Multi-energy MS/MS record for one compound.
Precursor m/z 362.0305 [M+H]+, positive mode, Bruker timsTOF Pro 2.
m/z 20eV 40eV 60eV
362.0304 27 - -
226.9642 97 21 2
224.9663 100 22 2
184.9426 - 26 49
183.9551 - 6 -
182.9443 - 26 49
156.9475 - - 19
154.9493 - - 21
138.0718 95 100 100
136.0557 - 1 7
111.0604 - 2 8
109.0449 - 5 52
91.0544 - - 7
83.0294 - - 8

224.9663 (C8H6BrN2O+) is most intense at low collision energy but is overtaken by 138.0718 (C8H9FN+) at high collision energy.
Formula	C16H13BrFN3O
Smiles	c1(-c2ccccc2Br)nnc(CNc2cc(F)ccc2C)o1
